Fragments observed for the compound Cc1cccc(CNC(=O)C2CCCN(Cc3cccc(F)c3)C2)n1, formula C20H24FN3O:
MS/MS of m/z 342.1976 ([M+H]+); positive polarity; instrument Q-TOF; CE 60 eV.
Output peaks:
HIGH (over 30%): 109.045
MID (5 to 30%): 83.029; 106.066
LOW (up to 5%): 192.119
Collision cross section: 186.8
